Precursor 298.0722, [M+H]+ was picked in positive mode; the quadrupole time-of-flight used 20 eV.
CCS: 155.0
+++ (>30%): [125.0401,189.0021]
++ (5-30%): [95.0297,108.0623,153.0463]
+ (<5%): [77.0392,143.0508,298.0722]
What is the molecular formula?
C11H14F3NO3S
Elemental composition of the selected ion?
C11H15F3NO3S+
Give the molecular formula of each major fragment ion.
189.0021 C7H6FO3S+, 125.0401 C7H6FO+, 108.0623 C4H8F2N+
Which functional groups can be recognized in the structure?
methoxy; sulfonamide; benzene ring; aryl fluoride
Deduced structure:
CCN(CC(F)F)S(=O)(=O)c1ccc(F)c(OC)c1
